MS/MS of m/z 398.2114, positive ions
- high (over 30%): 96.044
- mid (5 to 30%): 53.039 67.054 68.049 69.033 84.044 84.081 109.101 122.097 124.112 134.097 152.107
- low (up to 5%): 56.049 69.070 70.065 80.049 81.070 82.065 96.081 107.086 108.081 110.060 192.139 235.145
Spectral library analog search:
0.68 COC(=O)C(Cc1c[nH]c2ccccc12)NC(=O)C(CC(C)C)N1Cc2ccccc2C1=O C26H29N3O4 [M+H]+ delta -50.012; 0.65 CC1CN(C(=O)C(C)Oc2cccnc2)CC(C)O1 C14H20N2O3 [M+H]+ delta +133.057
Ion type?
[M+H]+
Possible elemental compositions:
C19H31N3O4S (+1.5 ppm), C18H36ClNO4S (-3.1 ppm), C14H32ClN7O2S (+3.7 ppm), C17H28FN7OS (-4.7 ppm); 35 CHNOPSFCl formulas within 5 ppm
Which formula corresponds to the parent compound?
C19H31N3O4S
Which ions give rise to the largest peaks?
152.107 C9H14NO+, 124.112 C8H14N+, 109.101 C8H13+, 96.044 C5H6NO+, 84.081 C5H10N+, 84.044 C4H6NO+, 68.049 C4H6N+, 67.054 C5H7+
IHD?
6
Which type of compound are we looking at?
N-acylpyrrolidines
Structure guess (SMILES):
C(C=CC(=O)N1CCC2C1C(C(C)C)C(=O)N2S(C)(=O)=O)N1CCCCC1
Instrument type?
Orbitrap ID-X
CE:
60% (normalized)
